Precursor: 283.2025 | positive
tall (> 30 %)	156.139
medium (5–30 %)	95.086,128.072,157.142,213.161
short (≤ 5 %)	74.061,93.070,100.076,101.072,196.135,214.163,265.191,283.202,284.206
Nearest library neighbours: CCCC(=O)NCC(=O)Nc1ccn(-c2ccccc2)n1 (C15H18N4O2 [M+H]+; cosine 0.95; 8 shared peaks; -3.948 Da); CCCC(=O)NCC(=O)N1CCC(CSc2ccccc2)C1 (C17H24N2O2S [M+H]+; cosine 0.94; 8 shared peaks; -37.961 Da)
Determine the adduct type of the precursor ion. [M+H]+
Neutral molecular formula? C15H26N2O3
Substructures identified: amide
Putative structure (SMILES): CCCC(=O)NCC(=O)N1CCOCC2(CCCC2)C1
What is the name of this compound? N-(2-{7-oxa-10-azaspiro[4.6]undecan-10-yl}-2-oxoethyl)butanamide
MS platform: Bruker timsTOF Pro 2
CE: 20/40/60 eV combined
